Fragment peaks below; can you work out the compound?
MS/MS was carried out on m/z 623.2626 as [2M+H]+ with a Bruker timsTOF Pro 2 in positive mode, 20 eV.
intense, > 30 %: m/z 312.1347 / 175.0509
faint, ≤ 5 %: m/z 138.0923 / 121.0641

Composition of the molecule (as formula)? C17H17N3O3
Structure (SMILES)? COc1cccc(CNC(=O)Cn2ccc(C)c(C#N)c2=O)c1
